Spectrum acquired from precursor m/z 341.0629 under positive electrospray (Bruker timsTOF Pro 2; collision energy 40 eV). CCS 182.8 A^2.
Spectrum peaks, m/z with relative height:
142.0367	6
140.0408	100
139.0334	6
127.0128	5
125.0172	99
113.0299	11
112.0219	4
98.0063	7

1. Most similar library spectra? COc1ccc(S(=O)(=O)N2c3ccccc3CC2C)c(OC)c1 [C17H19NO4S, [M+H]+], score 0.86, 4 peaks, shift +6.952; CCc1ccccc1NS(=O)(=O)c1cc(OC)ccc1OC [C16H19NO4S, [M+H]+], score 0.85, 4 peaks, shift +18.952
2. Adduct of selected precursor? [M+H]+
3. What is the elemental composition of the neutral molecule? C14H16N2O4S2
4. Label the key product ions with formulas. 140.0408 C6H8N2S+, 139.0334 C6H7N2S+, 125.0172 C5H5N2S+, 112.0219 C5H6NS+
5. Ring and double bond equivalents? 8
6. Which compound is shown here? 3,4-dimethoxy-N-[6-(methylsulfanyl)pyridin-3-yl]benzene-1-sulfonamide
7. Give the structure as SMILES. COc1ccc(S(=O)(=O)Nc2ccc(SC)nc2)cc1OC
